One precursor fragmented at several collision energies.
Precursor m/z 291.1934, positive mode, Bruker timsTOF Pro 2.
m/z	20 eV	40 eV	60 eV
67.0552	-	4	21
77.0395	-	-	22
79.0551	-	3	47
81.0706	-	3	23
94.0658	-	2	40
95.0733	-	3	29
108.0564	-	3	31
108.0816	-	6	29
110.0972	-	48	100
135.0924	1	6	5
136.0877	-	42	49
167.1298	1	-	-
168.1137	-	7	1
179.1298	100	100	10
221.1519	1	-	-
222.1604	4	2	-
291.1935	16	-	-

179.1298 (C9H15N4+) dominates at low energy and 110.0972 (C7H12N+) at high energy.
Adduct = [M+H]+
Fragments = 179.1298 C9H15N4+, 136.0877 C7H10N3+, 110.0972 C7H12N+, 108.0816 C7H10N+, 108.0564 C5H6N3+, 95.0733 C6H9N+, 94.0658 C6H8N+, 81.0706 C6H9+
Formula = C14H22N6O
Smiles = CCCc1nc(CN2CCCC(Cn3cncn3)C2)no1
